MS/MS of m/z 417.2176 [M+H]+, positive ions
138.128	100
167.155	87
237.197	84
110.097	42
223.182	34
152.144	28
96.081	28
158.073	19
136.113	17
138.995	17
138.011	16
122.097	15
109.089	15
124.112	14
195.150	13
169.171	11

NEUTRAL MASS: 416.2091
FORMULA: C21H29ClN6O
FRAGMENTS: 237.197 C14H25N2O+, 167.155 C10H19N2+, 138.128 C9H16N+
SMILES: CCC(C(=O)N1CCCC2(CCN(C)CC2)C1)n1nnc(-c2ccc(Cl)cc2)n1
INSTRUMENT: Bruker timsTOF Pro 2
COLLISION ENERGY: 60 eV
CCS: 209.2
